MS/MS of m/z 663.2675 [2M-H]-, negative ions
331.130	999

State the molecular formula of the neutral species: C17H20N2O5. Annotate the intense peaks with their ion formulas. 331.130 C17H19N2O5-. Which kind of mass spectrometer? Bruker timsTOF Pro 2. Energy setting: 20 eV. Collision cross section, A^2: 237.4.
